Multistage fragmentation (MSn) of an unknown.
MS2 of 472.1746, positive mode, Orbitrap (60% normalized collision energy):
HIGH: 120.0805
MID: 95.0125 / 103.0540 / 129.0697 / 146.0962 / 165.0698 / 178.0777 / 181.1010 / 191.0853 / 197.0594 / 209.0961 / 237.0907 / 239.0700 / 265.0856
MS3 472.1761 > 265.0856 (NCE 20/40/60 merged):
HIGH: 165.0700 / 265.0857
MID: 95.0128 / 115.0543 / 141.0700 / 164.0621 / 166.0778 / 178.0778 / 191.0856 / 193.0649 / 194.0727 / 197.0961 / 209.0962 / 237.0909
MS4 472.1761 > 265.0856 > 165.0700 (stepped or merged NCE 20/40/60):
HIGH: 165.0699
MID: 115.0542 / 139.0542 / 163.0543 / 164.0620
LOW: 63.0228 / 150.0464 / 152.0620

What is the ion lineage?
C28H26NO6+ -(C11H13NO3)-> C17H13O3+
How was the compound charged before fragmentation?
[M+H]+
Formula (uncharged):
C28H25NO6
Library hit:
EiM07-19709
Enter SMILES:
COC(=O)C(Cc1ccccc1)NC(=O)C(C)Oc1ccc2c(-c3ccccc3)cc(=O)oc2c1
